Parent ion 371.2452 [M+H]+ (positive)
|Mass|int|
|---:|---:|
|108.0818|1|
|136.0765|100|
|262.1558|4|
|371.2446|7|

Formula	C21H30N4O2
Smiles	Cc1cc(C(=O)NC2CCCN(C(=O)c3cc(C)n(C)c3C)C2)c(C)n1C
Instrument	Bruker timsTOF Pro 2
Collision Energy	stepped 20/40/60 eV
Ccs	197.4
